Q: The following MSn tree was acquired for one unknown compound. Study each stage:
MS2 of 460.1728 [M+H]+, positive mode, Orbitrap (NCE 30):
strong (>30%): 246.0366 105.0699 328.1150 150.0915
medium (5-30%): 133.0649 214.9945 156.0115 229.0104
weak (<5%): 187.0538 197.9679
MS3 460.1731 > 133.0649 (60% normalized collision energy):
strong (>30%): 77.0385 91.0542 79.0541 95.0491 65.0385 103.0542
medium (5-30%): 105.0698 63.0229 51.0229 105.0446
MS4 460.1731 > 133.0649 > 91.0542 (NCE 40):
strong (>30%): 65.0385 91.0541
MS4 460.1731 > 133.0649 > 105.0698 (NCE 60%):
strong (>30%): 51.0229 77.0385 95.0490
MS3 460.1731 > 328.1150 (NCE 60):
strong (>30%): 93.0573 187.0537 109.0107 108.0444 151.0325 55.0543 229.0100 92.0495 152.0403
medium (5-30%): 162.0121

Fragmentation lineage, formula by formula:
C23H30N3O3S2+ -(C14H21N3O2S2)-> C9H9O+ -(C2H2O)-> C7H7+
C23H30N3O3S2+ -(C14H21N3O2S2)-> C9H9O+ -(CO)-> C8H9+
C23H30N3O3S2+ -(C9H8O)-> C14H22N3O2S2+
{"formula": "C23H29N3O3S2", "smiles": "CN(C1CCCCC1)S(=O)(=O)c1ccc(NC(=S)NC(=O)CCc2ccccc2)cc1"}
